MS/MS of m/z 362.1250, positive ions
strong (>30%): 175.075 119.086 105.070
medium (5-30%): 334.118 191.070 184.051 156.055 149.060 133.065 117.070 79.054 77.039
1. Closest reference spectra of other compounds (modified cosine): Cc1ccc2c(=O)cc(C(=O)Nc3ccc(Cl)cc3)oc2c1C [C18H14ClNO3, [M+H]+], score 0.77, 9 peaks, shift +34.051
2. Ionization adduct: [M+H]+
3. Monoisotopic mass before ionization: 361.1175
4. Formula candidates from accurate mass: C19H15N5O3 (+0.6 ppm), C10H25FN5O2PS2 (+1.6 ppm), C15H24Cl2F3NO (-2.7 ppm), C14H16ClN9O (+3.0 ppm), C13H26Cl2FN3OS (+5.4 ppm); 85 CHNOPSFCl formulas within 10 ppm
5. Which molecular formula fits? C19H15N5O3
6. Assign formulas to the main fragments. 175.075 C11H11O2+, 133.065 C9H9O+, 79.054 C6H7+
7. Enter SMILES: Cc1ccc2c(=O)cc(C(=O)Nc3ccc(-n4ncnn4)cc3)oc2c1C
8. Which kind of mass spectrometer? Bruker timsTOF Pro 2
9. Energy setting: 40 eV
10. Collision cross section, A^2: 194.9
